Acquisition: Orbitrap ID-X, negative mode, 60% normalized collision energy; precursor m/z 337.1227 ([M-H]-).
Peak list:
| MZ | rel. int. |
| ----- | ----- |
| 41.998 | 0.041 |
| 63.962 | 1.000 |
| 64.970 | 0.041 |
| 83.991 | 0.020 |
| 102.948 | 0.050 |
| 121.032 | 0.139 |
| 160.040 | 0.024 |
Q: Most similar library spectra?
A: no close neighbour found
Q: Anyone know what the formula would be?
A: C16H22N2O4S
Q: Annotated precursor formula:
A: C16H21N2O4S-
Q: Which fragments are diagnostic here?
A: 41.998 = cyanate
Q: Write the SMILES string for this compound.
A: CC(C)CS(=O)(=O)C1CN(C(=O)CNC(=O)c2ccccc2)C1
